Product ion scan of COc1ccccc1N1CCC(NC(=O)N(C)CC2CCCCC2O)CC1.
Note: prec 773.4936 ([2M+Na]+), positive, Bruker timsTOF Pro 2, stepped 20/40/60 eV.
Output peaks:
+++ (30-100%):
398.2418
++ (5-30%):
166.1183	166.1232	255.1128
Ion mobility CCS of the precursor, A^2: 277.0
